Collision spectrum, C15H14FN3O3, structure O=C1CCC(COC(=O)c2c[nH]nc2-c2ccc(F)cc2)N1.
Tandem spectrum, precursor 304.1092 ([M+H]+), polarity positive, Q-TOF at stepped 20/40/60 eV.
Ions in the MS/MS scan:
strong (>30%): 189.047 [C10H6FN2O+]
medium (5-30%): 162.036 134.040 98.060 [C5H8NO+] 95.029 [C6H4F+]
weak (<5%): 133.045 107.029
